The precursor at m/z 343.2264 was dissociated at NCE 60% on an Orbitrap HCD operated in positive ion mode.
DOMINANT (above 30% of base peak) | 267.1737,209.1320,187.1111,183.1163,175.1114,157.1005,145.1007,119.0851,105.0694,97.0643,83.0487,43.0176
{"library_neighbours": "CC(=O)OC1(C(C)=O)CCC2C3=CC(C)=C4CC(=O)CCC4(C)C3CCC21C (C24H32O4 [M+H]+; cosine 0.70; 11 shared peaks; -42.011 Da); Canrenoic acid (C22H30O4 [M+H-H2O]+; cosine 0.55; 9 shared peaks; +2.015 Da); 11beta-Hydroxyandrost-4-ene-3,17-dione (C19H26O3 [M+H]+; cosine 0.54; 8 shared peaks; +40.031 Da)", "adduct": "[M+H]+", "neutral_mass": "342.2195", "candidate_formulas": "C22H30O3 (-1.1 ppm), C14H32ClFN4O2 (-1.9 ppm), C17H30F4O2 (+2.7 ppm); 12 CHNOPSFCl formulas within 5 ppm", "formula": "C22H30O3", "class": "Steroids and steroid derivatives / Pregnane steroids", "name": "megestrol", "smiles": "C12C=C(C)C3=CC(=O)CCC3(C)C1CCC1(C)C2CCC1(O)C(C)=O"}
